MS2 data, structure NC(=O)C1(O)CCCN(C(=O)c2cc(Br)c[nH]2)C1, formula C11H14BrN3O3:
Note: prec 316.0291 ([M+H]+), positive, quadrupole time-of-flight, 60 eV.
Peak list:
-----
mz 171.940 intens 31 <C5H3BrNO+>
mz 145.098 intens 11 <C6H13N2O2+>
mz 143.945 intens 34 <C4H3BrN+>
mz 127.088 intens 3 <C6H11N2O+>
mz 126.056 intens 3 <C6H8NO2+>
mz 116.934 intens 8
mz 116.071 intens 12 <C5H10NO2+>
mz 110.060 intens 9 <C6H8NO+>
mz 100.076 intens 100 <C5H10NO+>
mz 98.060 intens 4 <C5H8NO+>
mz 92.934 intens 13
mz 84.081 intens 8 <C5H10N+>
mz 82.066 intens 15 <C5H8N+>
mz 80.049 intens 3 <C5H6N+>
mz 71.050 intens 6 <C4H7O+>
-----
CCS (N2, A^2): 160.8
